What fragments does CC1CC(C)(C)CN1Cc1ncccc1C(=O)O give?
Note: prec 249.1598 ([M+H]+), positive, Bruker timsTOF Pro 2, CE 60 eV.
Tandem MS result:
78.035 (23%)
80.051 (82%)
84.082 (28%)
92.050 (52%)
93.058 (45%)
108.045 (55%)
126.129 (100%)
136.041 (26%)
CCS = 155.5
